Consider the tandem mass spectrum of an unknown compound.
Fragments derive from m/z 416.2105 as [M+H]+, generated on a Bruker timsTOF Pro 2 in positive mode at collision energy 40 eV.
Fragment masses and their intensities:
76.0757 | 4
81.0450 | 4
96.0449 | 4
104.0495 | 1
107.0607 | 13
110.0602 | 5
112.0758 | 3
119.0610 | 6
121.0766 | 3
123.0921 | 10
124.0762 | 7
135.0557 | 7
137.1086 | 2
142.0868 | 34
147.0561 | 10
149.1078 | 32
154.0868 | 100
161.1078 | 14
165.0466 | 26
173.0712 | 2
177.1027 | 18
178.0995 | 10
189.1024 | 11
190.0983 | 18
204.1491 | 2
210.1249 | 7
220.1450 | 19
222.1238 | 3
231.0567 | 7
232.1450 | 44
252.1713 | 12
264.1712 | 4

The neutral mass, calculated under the [M+H]+ assumption, is 416.2105 - 1.0073 = 415.2032 Da.
Formula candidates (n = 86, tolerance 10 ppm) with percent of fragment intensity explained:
C18H27F2N5O4 +0.3 ppm, 98%
C23H30ClN3O2 +1.4 ppm, 100%
C22H30N3O3P +1.8 ppm, 100%
C21H26FN5O3 +3.0 ppm, 100%
Fragment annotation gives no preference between C21H26FN5O3 and C23H30ClN3O2; C21H26FN5O3 is the formula (+3.0 ppm, RDBE 11).
Major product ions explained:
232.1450 C13H18N3O+, loss of C8H9FN2O2
189.1024 C11H13N2O+, loss of C10H14FN3O2
177.1027 C10H13N2O+, loss of C11H14FN3O2
165.0466 C8H6FN2O+, loss of C13H21N3O2
161.1078 C10H13N2+, loss of C11H14FN3O3
149.1078 C9H13N2+, loss of C12H14FN3O3
142.0868 C7H12NO2+, loss of C14H15FN4O
123.0921 C7H11N2+, loss of C14H16FN3O3
107.0607 C6H7N2+, loss of C15H20FN3O3
Pieces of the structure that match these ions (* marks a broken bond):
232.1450 *CCN1C(=O)CC(C*)C1c1cnn(C(C)C)c1
165.0466 *CNc1nc2cc(F)ccc2o1
142.0868 *C1CC(=O)N(CCOC)C1*
123.0921 *C(*)c1cnn(C(C)C)c1
Candidate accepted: COCCN1C(=O)CC(CNc2nc3cc(F)ccc3o2)C1c1cnn(C(C)C)c1, C21H26FN5O3.
